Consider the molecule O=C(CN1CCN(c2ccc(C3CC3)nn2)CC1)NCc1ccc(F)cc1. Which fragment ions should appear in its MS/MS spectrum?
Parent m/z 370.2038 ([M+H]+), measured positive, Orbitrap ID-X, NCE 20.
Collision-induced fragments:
low abundance (≤ 5 %):
188.118
less abundant (5–30 %):
162.102,217.145
abundant (> 30 %):
370.203
